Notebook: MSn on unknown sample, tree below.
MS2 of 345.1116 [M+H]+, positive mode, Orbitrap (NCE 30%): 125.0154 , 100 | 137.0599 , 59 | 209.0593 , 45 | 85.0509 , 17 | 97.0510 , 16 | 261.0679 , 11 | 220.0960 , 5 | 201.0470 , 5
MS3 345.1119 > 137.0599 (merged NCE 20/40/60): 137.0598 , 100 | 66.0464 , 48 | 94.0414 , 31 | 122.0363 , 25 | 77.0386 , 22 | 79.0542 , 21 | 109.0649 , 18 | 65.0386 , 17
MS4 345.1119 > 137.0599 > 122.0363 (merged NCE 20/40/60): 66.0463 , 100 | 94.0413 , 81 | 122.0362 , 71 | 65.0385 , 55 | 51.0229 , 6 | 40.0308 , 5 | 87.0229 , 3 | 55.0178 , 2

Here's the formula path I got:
C17H18ClN4O2+ -(C9H9ClN4)-> C8H9O2+ -(CH3)-> C7H6O2+
{"formula": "C17H17ClN4O2", "smiles": "COc1cccc(CNc2ncn[nH]2)c1OCc1ccc(Cl)cc1"}
